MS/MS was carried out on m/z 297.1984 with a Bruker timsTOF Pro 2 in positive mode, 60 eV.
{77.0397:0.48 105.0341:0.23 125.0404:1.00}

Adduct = [M+H]+
Neutral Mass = 296.1900
Formula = C16H25FN2O2
Smiles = CCOc1ccc(CNC(CC(C)C)C(=O)NC)cc1F
